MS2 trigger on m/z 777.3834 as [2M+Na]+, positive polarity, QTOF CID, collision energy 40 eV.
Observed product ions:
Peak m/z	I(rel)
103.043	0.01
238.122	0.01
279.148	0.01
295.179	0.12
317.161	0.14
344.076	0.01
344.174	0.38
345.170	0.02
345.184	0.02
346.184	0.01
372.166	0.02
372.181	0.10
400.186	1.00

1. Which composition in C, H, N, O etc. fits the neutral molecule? C20H23N7O
2. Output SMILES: Cc1cccc2c1N(C(=O)C1CCN(c3ccc4nnnn4n3)CC1)CCC2
3. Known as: 8-methyl-1-(1-{[1,2,3,4]tetrazolo[1,5-b]pyridazin-6-yl}piperidine-4-carbonyl)-1,2,3,4-tetrahydroquinoline
